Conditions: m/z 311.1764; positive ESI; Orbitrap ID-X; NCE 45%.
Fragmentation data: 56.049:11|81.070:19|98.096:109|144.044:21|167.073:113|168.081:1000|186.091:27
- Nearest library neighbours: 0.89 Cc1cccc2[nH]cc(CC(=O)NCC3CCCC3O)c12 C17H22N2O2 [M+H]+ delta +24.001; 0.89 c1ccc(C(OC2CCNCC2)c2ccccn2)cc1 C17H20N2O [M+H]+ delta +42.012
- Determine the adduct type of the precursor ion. [M+H]+
- What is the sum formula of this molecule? C19H22N2O2
- Major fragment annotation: 168.081 C12H10N+; 167.073 C12H9N+; 98.096 C6H12N+
- Proposed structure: CC1CCC(O)CN1C(=O)c1nc2ccccc2cc1C1CC1
